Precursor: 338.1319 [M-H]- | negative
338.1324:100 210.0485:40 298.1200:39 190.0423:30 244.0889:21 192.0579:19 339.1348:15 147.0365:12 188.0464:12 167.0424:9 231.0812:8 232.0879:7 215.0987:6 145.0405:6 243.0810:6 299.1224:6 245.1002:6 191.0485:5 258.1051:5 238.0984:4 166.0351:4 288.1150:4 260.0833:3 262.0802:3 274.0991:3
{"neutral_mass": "339.1394", "candidate_formulas": "C16H19F2N3O3 (-0.8 ppm), C11H19F6N3O2 (+3.0 ppm), C14H21N5O3S (+7.9 ppm); 51 CHNOPSFCl formulas within 10 ppm", "formula": "C16H19F2N3O3", "precursor_ion": "C16H18F2N3O3-", "fragments": "298.1200 C16H16N3O3-, 244.0889 C13H11FN3O-, 210.0485 C9H6F2N3O-, 192.0579 C9H7FN3O-, 190.0423 C9H5FN3O-", "smiles": "O=C(NC1(CCO)CCOCC1)c1cccc2[nH]c(C(F)F)nc12", "instrument": "Bruker timsTOF Pro 2", "collision_energy": "40 eV", "ccs": "173.1"}
